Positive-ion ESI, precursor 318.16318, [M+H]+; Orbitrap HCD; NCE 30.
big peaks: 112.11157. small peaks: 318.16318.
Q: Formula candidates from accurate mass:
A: C16H25ClFNO2 (+0.4 ppm), C17H23N3OS (-0.9 ppm), C11H22F3N3O4 (-1.1 ppm), C13H26ClF2NO3 (-3.2 ppm), C19H24ClNO (+4.0 ppm); 14 CHNOPSFCl formulas within 5 ppm
Q: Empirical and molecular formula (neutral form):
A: C17H23N3OS
Q: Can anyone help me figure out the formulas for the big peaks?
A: 112.11157 C7H14N+
Q: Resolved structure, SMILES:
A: Cc1cc(C)c2nc(NC(=O)CN3CCCCCC3)sc2c1
